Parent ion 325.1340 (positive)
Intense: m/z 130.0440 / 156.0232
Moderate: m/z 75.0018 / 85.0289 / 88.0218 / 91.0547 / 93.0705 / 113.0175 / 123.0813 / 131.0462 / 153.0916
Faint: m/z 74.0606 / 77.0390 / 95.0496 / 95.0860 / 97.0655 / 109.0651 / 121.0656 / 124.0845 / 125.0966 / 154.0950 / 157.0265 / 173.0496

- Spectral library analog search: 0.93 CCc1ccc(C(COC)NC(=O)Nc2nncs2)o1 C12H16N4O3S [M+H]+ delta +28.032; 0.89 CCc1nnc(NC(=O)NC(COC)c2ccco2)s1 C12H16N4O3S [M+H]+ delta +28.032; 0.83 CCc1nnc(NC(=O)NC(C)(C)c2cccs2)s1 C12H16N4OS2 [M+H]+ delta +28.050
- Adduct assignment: [M+H]+
- What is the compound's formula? C14H20N4O3S
- Which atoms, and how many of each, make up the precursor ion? C14H21N4O3S+
- Note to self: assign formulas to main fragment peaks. 156.0232 C5H6N3OS+; 130.0440 C4H8N3S+; 123.0813 C8H11O+
- Which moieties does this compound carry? methoxy, urea, furan
- Any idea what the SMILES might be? CCc1ccc(C(COC)NC(=O)Nc2nnc(CC)s2)o1
- MS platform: Bruker timsTOF Pro 2
- CE: 40 eV
- Collision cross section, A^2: 181.1
